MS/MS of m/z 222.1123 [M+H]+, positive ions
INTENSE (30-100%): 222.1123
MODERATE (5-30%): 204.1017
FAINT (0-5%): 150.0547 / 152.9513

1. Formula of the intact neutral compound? C12H15NO3
2. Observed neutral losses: H2O (water) to 204.1017
3. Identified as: 4-(4-hydroxypiperidin-1-yl)benzoic acid
4. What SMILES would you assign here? O=C(O)c1ccc(N2CCC(O)CC2)cc1
5. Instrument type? Orbitrap ID-X
6. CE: NCE 20
